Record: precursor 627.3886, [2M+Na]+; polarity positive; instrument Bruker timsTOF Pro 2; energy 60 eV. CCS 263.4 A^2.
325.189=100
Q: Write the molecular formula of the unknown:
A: C18H26N2O2
Q: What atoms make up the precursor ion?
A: C36H52N4NaO4+
